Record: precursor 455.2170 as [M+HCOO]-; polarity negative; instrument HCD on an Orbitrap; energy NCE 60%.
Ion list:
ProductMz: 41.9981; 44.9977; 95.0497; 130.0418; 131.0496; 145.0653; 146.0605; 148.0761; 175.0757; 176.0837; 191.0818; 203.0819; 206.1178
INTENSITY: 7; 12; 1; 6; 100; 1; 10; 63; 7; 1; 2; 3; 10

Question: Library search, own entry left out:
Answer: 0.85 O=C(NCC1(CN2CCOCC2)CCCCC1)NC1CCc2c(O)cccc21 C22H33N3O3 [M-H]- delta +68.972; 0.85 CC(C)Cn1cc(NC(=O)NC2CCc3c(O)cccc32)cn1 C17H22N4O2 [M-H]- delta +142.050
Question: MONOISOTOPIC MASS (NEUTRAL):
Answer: 410.2206
Question: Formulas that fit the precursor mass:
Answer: C18H39N2O2PS2 (-0.6 ppm), C18H31N6O3P (-1.8 ppm), C24H30N2O4 (-4.3 ppm), C25H28F2N2O (+4.5 ppm); 41 CHNOPSFCl formulas within 5 ppm
Question: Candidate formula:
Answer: C24H30N2O4
Question: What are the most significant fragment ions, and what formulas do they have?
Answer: 206.1178 C12H16NO2-, 203.0819 C11H11N2O2-, 175.0757 C11H11O2-, 148.0761 C9H10NO-, 146.0605 C9H8NO-, 131.0496 C9H7O-, 130.0418 C9H6O-, 41.9981 CNO-
Question: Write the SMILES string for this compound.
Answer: N(C(=O)NCC1(c2ccc(OCC)cc2)CCOCC1)C1CCc2c(O)cccc21
